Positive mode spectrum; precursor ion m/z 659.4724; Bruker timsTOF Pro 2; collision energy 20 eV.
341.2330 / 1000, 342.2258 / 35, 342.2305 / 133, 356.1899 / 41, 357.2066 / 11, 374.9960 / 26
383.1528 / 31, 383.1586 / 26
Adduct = [2M+Na]+
Formula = C18H30N4O
Rdbe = 6
